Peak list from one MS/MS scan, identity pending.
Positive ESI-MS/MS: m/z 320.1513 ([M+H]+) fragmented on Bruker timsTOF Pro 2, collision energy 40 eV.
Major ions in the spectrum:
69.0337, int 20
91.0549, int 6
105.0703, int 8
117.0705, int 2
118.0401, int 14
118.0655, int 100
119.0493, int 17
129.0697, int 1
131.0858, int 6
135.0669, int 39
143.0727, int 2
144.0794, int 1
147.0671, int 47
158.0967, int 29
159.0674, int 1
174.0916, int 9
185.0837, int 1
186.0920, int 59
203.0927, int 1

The [M+H]+ assignment implies a neutral mass of 320.1513 - 1.0073 = 319.1440 Da.
A 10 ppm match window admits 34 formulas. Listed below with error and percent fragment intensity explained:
C15H18FN5O2 -1.3 ppm, 100%
C18H17N5O +2.2 ppm, 100%
C13H17F4N5 +6.3 ppm, 89%
C15H21N5OS -8.3 ppm, 100%
Rather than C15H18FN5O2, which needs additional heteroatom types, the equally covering C18H17N5O is selected (+2.2 ppm, RDBE 13).
Assign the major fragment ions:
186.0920 C12H12NO+, loss of C6H6N4
174.0916 C11H12NO+, loss of C7H6N4
158.0967 C11H12N+, loss of C7H6N4O
147.0671 C7H7N4+, loss of C11H11NO
135.0669 C6H7N4+, loss of C12H11NO
118.0655 C8H8N+, loss of C10H10N4O
118.0401 C6H4N3+, loss of C12H14N2O
Candidate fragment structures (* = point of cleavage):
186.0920 *CCc1coc(-c2ccc(C)cc2)n1
174.0916 *Cc1coc(-c2ccc(C)cc2)n1
147.0671 *CNc1ncnc2[nH]ccc12
135.0669 *Nc1ncnc2[nH]ccc12
Record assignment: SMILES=Cc1ccc(-c2nc(CCNc3ncnc4[nH]ccc34)co2)cc1; formula=C18H17N5O
